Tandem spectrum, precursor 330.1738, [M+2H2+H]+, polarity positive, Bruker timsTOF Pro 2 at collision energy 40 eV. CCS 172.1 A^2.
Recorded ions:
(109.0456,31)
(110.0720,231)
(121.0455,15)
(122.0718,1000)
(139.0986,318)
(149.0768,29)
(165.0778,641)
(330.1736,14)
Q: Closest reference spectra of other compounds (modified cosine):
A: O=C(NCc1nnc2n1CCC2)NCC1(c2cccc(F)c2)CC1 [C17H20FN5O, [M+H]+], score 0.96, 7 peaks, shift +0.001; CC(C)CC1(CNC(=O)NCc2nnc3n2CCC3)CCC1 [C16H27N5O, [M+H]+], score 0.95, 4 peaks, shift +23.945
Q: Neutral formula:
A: C16H23NO4S
Q: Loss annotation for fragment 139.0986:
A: C8H15O3S
Q: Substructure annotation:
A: carboxylic acid, amide, thiophene
Q: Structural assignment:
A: CC(C)(C)C1OCCCC1CNC(=O)c1ccc(C(=O)O)s1
